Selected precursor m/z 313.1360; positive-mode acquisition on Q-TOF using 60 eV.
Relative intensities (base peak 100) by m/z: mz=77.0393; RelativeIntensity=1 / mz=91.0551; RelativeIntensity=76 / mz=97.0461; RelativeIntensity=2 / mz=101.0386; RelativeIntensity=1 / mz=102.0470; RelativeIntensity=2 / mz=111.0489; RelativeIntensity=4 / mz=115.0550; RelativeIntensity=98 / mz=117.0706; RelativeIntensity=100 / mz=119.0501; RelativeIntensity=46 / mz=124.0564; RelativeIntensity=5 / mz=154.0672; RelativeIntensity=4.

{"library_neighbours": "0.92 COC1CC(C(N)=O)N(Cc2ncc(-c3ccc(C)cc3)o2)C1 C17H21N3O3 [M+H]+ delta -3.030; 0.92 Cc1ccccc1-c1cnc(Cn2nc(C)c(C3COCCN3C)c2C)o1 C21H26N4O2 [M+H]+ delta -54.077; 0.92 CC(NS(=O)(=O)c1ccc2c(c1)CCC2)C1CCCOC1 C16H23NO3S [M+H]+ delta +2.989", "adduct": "[M+H]+", "neutral_mass": "312.1274", "candidate_formulas": "C17H22ClFO2 (-1.6 ppm), C18H17FN2O2 (+4.2 ppm), C13H15F3N6 (-7.4 ppm), C13H26ClO4P (+9.6 ppm); 41 CHNOPSFCl formulas within 10 ppm", "formula": "C18H17FN2O2", "fragments": "154.0672 C8H9FNO+; 124.0564 C7H7FN+; 111.0489 C6H6FN+", "smiles": "COc1cc(F)cc(NCc2ncc(-c3ccc(C)cc3)o2)c1"}
